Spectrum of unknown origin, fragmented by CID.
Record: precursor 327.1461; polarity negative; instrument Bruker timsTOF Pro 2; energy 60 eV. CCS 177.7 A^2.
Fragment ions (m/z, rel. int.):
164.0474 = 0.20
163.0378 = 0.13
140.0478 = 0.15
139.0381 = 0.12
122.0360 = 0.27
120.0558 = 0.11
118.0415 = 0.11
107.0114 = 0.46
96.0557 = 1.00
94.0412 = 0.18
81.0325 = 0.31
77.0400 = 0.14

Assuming [M-H]-, what neutral mass results? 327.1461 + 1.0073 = 328.1534 Da.
Of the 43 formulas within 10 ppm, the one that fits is C17H20N4O3 (-0.5 ppm, RDBE 10).
Peak-by-peak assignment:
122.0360 C5H4N3O-, loss of C12H15NO2
120.0558 C6H6N3-, loss of C11H13NO3
96.0557 C4H6N3-, loss of C13H13NO3
94.0412 C4H4N3-, loss of C13H15NO3
77.0400 C6H5-, loss of C11H14N4O3
Fragment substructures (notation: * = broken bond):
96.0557 *Nc1c(*)cnn1C
94.0412 *Nc1c(*)cnn1C
77.0400 *c1ccccc1*
What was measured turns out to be CCOC(=O)c1cnn(C)c1NC(=O)CN1CCc2ccccc21, i.e. C17H20N4O3.
